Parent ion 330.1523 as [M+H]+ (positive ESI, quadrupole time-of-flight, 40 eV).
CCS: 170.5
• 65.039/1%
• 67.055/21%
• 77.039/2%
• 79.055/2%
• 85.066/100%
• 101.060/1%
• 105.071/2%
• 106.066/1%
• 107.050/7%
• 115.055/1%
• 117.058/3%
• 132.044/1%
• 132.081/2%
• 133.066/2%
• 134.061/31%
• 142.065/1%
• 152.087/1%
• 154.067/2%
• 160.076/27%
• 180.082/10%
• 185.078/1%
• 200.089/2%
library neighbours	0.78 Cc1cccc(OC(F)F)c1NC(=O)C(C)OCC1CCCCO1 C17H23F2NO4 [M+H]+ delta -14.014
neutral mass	329.1439
formula	C16H21F2NO4
fragments	180.082 C10H11FNO+, 160.076 C10H10NO+, 107.050 C7H7O+, 85.066 C5H9O+, 67.055 C5H7+
smiles	Cc1cccc(OC(F)F)c1NC(=O)C(C)OCC1CCCO1
